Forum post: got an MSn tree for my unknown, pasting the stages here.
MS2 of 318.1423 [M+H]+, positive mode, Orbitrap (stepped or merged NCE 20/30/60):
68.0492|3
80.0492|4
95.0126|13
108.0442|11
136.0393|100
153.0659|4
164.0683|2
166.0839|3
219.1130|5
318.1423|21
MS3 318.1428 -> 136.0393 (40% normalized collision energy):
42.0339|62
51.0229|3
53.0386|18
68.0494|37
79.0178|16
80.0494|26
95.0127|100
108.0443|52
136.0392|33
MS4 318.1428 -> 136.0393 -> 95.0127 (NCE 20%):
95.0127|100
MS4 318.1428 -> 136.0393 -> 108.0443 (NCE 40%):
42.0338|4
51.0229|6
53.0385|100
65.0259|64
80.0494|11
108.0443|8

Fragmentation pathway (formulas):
C14H19F3N3O2+ -(C7H13F3N2)-> C7H6NO2+ -(C2H3N)-> C5H3O2+
C14H19F3N3O2+ -(C7H13F3N2)-> C7H6NO2+ -(CO)-> C6H6NO+
1. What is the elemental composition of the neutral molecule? C14H18F3N3O2
2. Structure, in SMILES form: Cn1cc(C(=O)NC2CCN(CC(F)(F)F)CC2)ccc1=O
